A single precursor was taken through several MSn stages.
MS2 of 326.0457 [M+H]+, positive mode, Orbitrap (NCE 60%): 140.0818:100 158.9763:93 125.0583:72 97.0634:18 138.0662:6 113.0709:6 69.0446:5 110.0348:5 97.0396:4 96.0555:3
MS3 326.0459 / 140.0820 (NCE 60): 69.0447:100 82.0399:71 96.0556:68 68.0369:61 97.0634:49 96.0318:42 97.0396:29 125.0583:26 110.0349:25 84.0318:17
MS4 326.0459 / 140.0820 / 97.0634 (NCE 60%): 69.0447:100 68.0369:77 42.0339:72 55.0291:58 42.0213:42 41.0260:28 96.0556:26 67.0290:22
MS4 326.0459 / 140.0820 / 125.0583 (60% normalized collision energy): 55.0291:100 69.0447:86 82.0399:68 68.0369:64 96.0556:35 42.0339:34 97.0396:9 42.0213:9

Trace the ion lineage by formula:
C14H14Cl2N3O2+, minus C8H4Cl2O gives C6H10N3O+, minus C2H3O gives C4H7N3+
C14H14Cl2N3O2+, minus C8H4Cl2O gives C6H10N3O+, minus CH3 gives C5H7N3O+
Question: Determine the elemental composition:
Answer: C14H13Cl2N3O2
Question: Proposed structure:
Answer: COc1cnc(N(C)C(=O)Cc2c(Cl)cccc2Cl)nc1
